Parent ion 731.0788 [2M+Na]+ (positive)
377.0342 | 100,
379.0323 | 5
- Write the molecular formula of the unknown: C15H15ClN2O4S
- RDBE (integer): 9
- Instrument: Bruker timsTOF Pro 2
- CE: 20 eV
- CCS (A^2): 258.8
